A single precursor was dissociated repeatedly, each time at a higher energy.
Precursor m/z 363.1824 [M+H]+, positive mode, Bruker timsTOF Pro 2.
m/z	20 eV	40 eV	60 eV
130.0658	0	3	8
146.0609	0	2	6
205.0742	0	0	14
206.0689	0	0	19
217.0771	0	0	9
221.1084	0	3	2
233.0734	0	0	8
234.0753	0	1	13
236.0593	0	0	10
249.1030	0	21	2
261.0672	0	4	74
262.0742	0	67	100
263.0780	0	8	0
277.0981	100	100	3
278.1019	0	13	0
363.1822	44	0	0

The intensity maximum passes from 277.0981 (C17H13N2O2+) at low energy to 262.0742 (C16H10N2O2+) at high energy.
Fragment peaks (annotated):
277.0981 C17H13N2O2+, 262.0742 C16H10N2O2+, 261.0672 C16H9N2O2+, 249.1030 C16H13N2O+, 236.0593 C14H8N2O2+
Based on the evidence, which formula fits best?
C21H22N4O2
SMILES:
c1(OC)ccccc1-c1nn(-c2ccccc2)cc1C(=O)NC1CCNC1
